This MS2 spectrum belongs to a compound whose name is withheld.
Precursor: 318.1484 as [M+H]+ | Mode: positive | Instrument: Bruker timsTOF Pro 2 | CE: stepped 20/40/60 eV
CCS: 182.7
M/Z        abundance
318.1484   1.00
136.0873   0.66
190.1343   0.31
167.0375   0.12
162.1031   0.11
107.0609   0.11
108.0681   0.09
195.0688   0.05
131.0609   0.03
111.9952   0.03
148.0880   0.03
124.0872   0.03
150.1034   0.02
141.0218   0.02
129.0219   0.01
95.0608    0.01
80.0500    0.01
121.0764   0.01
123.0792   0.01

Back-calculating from [M+H]+, 318.1484 - 1.0073 yields a neutral mass of 317.1411 Da.
Accurate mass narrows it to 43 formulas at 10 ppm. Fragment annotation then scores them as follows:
C11H17F2N7O2 -0.2 ppm, 100%
C16H20ClN5 +1.3 ppm, 98%
C12H21FN5O2P -1.8 ppm, 100%
C14H16FN7O +3.4 ppm, 98%
Fragment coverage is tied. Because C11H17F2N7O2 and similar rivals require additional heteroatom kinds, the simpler C16H20ClN5 is chosen (+1.3 ppm; RDBE 9).
Explained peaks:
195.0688 C10H12ClN2+, loss of C6H9N3
190.1343 C11H16N3+, loss of C5H5ClN2
167.0375 C8H8ClN2+, loss of C8H13N3
162.1031 C9H12N3+, loss of C7H9ClN2
136.0873 C7H10N3+, loss of C9H11ClN2
108.0681 C6H8N2+, loss of C10H13ClN3
107.0609 C6H7N2+, loss of C10H14ClN3
Likely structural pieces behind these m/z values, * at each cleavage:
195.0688 *CCC(CC*)Nc1ncccc1Cl
190.1343 *C1CCN(c2cc(C)nc(C)n2)CC1
108.0681 *c1cc(C)nc(C)n1
107.0609 *c1cc(C)nc(C)n1
Answer: C16H20ClN5, Cc1cc(N2CCC(Nc3ncccc3Cl)CC2)nc(C)n1
